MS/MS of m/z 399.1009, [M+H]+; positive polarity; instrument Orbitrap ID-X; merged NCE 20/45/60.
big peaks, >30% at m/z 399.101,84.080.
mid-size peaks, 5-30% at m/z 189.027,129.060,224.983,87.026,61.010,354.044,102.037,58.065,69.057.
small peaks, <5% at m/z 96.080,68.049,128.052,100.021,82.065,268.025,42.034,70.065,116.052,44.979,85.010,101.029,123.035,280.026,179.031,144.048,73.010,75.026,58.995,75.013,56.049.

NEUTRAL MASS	398.0946
FORMULA	C15H21F3N2O3S2
DIAGNOSTIC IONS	58.065 = dimethyliminium
SMILES	CN(C)CC1CSCCCN1S(=O)(=O)c1ccc(OC(F)(F)F)cc1
